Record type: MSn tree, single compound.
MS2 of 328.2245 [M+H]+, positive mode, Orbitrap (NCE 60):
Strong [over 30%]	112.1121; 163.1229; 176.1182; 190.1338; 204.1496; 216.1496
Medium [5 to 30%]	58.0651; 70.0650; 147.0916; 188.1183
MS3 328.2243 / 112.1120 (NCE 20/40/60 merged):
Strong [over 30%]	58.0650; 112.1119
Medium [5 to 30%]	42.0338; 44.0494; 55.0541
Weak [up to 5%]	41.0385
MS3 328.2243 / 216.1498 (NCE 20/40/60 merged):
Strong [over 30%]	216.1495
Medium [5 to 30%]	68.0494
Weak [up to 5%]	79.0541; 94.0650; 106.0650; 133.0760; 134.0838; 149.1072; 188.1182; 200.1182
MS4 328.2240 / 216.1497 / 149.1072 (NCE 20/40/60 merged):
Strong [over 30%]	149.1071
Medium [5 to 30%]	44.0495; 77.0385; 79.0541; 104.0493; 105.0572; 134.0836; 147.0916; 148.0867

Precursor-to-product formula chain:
C17H26N7+, minus C4H8N4 gives C13H18N3+, minus C4H5N gives C9H13N2+
{"formula": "C17H25N7", "smiles": "Cc1nc(C2CC2)nc(N2CCN(CCn3ccnn3)CC2)c1C", "name": "2-cyclopropyl-4,5-dimethyl-6-{4-[2-(1H-1,2,3-triazol-1-yl)ethyl]piperazin-1-yl}pyrimidine"}
